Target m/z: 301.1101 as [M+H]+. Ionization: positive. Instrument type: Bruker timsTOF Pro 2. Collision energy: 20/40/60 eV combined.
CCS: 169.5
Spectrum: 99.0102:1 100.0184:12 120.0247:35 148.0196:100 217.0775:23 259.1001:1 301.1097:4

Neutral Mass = 300.1023
Precursor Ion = C15H14FN4O2+
Formula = C15H13FN4O2
Smiles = Cc1nc(C2CCCN2C(=O)c2ccc(F)c(C#N)c2)no1
